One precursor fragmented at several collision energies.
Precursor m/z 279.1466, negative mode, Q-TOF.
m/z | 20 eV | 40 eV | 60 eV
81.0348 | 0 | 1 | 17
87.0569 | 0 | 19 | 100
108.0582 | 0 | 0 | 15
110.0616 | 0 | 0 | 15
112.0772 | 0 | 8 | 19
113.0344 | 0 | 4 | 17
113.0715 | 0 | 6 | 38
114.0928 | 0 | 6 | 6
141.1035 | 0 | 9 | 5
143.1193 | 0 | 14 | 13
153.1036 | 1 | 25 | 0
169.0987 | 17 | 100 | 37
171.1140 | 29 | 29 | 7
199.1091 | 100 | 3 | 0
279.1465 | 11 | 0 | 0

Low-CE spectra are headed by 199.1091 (C9H15N2O3-); high-CE spectra are headed by 87.0569 (C3H7N2O-).
{"adduct": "[M-H]-", "fragments": "199.1091 C9H15N2O3-; 171.1140 C8H15N2O2-; 169.0987 C8H13N2O2-; 153.1036 C8H13N2O-; 143.1193 C7H15N2O-; 113.0715 C5H9N2O-; 113.0344 C4H5N2O2-; 112.0772 C6H10NO-", "formula": "C13H20N4O3", "smiles": "CN(Cc1ncc[nH]1)C(=O)CN1CCCCC(O)C1=O"}
